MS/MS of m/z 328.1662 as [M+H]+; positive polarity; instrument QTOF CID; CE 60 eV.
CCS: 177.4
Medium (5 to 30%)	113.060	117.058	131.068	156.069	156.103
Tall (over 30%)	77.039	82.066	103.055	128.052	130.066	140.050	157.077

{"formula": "C18H21N3O3", "smiles": "COC(=O)C1CCN(C(=O)Cn2ccc(-c3ccccc3)n2)CC1"}
